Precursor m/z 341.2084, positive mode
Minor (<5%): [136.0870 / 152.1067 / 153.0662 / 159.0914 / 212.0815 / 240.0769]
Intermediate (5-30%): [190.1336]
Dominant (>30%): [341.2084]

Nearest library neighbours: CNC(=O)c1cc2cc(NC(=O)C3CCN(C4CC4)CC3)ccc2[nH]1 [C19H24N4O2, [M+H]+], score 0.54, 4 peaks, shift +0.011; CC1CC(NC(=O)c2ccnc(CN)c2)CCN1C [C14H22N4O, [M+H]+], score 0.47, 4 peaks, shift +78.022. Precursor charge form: [M+H]+. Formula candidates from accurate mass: C18H24N6O (-0.1 ppm), C16H34FO2PS (+3.0 ppm), C17H28F4O2 (-4.2 ppm); 18 CHNOPSFCl formulas within 5 ppm. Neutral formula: C18H24N6O. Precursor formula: C18H25N6O+. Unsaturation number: 10. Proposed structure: c1(CC)cc(N2CCC(NC(=O)c3cc4n(n3)CCC4)CC2)ncn1. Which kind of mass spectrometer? Orbitrap ID-X. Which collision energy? 20% (normalized).
